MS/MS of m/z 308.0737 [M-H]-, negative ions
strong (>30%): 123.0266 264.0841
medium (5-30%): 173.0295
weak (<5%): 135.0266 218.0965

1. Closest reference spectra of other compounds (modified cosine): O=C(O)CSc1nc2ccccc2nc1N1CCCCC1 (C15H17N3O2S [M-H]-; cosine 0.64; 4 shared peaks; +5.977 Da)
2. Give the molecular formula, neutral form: C18H15NO2S
3. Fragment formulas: 264.0841 C17H14NS-; 173.0295 C10H7NS-; 135.0266 C8H7S-; 123.0266 C7H7S-
4. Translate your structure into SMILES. Cc1ccc(SCc2nc3ccccc3cc2C(=O)O)cc1
5. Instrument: Orbitrap ID-X
6. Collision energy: NCE 30
